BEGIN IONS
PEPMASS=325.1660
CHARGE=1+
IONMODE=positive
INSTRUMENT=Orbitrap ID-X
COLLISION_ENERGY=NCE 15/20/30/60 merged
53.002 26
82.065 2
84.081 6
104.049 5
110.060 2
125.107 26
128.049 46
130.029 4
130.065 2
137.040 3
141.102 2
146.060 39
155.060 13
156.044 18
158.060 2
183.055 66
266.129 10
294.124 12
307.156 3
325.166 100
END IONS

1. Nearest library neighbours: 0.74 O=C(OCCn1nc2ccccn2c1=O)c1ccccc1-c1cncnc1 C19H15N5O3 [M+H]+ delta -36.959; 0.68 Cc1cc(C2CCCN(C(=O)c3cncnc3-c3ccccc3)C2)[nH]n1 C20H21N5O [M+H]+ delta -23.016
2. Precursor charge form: [M+H]+
3. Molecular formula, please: C18H20N4O2
4. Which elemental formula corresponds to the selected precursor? C18H21N4O2+
5. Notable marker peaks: 84.081 = tetrahydropyridinium (piperidine type)
6. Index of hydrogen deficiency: 11
7. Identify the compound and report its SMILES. CNC(=O)C1CCCN(C(=O)c2cncnc2-c2ccccc2)C1
